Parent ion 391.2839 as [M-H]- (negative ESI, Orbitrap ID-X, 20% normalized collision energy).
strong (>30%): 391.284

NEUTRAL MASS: 392.2927
FORMULA: C24H40O4
